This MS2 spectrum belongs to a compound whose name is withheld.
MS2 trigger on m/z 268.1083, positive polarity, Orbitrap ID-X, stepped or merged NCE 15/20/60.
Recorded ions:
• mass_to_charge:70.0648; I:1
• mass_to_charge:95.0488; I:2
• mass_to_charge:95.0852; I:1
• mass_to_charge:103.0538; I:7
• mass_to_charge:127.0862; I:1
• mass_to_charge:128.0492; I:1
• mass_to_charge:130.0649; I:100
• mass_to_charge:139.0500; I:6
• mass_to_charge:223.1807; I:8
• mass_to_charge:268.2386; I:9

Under [M+H]+, neutral M equals 268.1083 - 1.0073 = 267.1010 Da.
For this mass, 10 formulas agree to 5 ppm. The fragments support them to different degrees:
C7H15ClFN7O -0.2 ppm, 94%
C15H13N3O2 +0.9 ppm, 94%
C12H14FN3O3 -3.4 ppm, 94%
Equal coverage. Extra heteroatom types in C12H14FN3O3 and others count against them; C15H13N3O2 stands (+0.9 ppm, RDBE 11).
Formulas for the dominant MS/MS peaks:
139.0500 C6H7N2O2+, loss of C9H7N
130.0649 C9H8N+, loss of C6H6N2O2
ID: O=C(NCc1cc2ccccc2[nH]1)c1cc[nH]c(=O)c1  FORMULA: C15H13N3O2
